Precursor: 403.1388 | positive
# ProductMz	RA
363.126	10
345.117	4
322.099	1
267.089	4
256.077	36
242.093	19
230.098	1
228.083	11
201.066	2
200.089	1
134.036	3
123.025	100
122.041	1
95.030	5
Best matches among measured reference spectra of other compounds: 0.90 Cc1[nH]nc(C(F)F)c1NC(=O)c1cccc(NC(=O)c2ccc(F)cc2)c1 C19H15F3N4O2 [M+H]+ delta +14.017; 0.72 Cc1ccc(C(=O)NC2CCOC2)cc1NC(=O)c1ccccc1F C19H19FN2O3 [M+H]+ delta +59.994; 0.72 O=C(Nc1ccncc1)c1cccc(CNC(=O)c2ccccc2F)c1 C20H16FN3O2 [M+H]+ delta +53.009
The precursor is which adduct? [M+H]+
Q: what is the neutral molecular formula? C20H17F3N4O2
Structure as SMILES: Cc1ccc(C(=O)Nc2c(C(F)F)n[nH]c2C)cc1NC(=O)c1ccccc1F
Which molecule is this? N-[3-(difluoromethyl)-5-methyl-1H-pyrazol-4-yl]-3-(2-fluorobenzamido)-4-methylbenzamide
MS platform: Bruker timsTOF Pro 2
Energy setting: 40 eV
CCS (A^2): 196.7
